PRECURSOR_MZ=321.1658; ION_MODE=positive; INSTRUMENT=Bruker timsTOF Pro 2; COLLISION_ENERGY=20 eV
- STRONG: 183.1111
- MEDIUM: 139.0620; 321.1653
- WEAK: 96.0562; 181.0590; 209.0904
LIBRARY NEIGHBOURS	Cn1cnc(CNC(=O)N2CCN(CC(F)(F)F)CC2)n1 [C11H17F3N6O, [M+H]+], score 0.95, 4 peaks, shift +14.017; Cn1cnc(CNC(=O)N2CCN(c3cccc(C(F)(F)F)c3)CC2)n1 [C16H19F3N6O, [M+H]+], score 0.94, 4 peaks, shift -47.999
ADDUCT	[M+H]+
CANDIDATE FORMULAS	C14H28N2O2S2 (-2.2 ppm), C14H22F6O (+3.2 ppm), C12H19F3N6O (+4.0 ppm), C14H25FN2O3S (+4.8 ppm), C17H21F5 (+6.8 ppm); 32 CHNOPSFCl formulas within 10 ppm
FORMULA	C12H19F3N6O
RDBE	5
SMILES	Cn1cnc(CNC(=O)N2CCCN(CC(F)(F)F)CC2)n1
NAME	N-[(1-methyl-1H-1,2,4-triazol-3-yl)methyl]-4-(2,2,2-trifluoroethyl)-1,4-diazepane-1-carboxamide
